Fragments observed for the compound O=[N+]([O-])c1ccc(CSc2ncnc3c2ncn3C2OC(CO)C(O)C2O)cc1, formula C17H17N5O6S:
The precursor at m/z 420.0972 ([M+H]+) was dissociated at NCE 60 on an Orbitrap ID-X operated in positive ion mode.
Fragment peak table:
LARGE, 30-100%: [242.0632; 152.0153 [C5H4N4S+]; 136.0395 [C7H6NO2+]; 106.0412 [C7H6O+]; 78.0462 [C6H6+]]
MEDIUM, 5-30%: [241.0551 [C12H9N4S+]; 209.0828; 57.0333 [C3H5O+]]
